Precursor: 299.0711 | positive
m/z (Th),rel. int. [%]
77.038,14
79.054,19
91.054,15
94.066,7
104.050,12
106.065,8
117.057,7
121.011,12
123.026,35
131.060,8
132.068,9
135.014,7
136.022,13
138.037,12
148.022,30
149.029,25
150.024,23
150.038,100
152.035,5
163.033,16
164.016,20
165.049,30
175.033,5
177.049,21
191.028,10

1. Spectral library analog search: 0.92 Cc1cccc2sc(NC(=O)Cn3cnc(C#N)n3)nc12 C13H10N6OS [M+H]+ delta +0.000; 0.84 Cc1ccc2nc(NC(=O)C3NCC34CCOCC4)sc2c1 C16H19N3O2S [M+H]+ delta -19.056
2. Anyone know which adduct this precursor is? [M+H]+
3. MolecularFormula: C13H10N6OS
4. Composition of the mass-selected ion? C13H11N6OS+
5. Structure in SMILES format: Cc1ccc2nc(NC(=O)Cn3cnc(C#N)n3)sc2c1
6. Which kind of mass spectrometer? Bruker timsTOF Pro 2
7. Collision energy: 60 eV
8. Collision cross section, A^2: 171.8
